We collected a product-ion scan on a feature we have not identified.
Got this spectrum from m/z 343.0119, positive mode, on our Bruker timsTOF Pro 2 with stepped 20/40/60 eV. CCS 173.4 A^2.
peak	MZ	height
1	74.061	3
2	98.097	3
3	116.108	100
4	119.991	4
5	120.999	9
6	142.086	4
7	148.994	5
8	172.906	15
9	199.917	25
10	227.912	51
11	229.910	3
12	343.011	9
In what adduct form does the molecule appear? [M+H]+. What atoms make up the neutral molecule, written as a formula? C13H15BrN2O2S. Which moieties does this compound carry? amide, morpholine, thiophene, aryl bromide. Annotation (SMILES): O1CCN(C(=O)c2cc3cc(Br)sc3[nH]2)CC1CC.
